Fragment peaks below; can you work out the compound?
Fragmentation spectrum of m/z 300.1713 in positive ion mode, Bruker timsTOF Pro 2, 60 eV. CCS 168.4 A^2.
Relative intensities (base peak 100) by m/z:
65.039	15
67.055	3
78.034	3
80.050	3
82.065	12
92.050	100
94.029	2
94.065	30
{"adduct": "[M+H]+", "neutral_mass": "299.1634", "precursor_ion": "C17H22N3O2+", "fragments": "94.065 C6H8N+; 92.050 C6H6N+; 82.065 C5H8N+; 80.050 C5H6N+; 65.039 C5H5+", "formula": "C17H21N3O2", "rdbe": "9", "groups": "ester, methoxy, tertiary amine, pyridine, piperidine", "name": "methyl 1-{1-[(pyridin-3-yl)methyl]piperidin-4-yl}-1H-pyrrole-2-carboxylate", "smiles": "COC(=O)c1cccn1C1CCN(Cc2cccnc2)CC1"}
